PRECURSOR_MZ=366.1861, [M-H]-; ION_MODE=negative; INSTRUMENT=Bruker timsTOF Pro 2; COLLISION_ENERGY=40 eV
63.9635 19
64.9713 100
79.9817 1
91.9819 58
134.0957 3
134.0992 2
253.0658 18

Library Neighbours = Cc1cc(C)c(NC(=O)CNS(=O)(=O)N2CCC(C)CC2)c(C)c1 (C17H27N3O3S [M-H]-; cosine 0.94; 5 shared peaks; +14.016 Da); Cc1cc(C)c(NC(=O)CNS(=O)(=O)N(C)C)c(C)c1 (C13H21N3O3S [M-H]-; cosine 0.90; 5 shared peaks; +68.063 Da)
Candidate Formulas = C18H29N3O3S (+1.1 ppm), C14H29N3O8 (-5.7 ppm), C18H29F4NS (-6.3 ppm), C16H28F3N3OS (+7.8 ppm); 44 CHNOPSFCl formulas within 10 ppm
Formula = C18H29N3O3S
Fragments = 91.9819 CH2NO2S-; 64.9713 HO2S-; 63.9635 O2S-
Smiles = Cc1cc(C)c(NC(=O)CNS(=O)(=O)N(C)C2CCCCC2)c(C)c1
